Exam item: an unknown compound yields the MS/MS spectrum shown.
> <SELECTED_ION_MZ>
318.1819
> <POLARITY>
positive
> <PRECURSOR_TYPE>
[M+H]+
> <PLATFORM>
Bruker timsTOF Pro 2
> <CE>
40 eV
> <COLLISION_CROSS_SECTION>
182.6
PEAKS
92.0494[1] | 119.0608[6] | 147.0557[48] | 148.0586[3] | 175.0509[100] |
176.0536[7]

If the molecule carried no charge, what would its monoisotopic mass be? 317.1739
Precursor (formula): C17H24N3O3+
What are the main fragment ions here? 175.0509 C9H7N2O2+; 147.0557 C8H7N2O+; 119.0608 C7H7N2+
Assignment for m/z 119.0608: C7H7N2+
Neutral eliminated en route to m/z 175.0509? C8H17NO
What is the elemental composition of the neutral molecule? C17H23N3O3
RDB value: 8
Groups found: amide; benzene ring; pyrrolidine; imidazole
2D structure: CC(C)COC1CCN(C(=O)c2ccc3[nH]c(=O)n(C)c3c2)C1
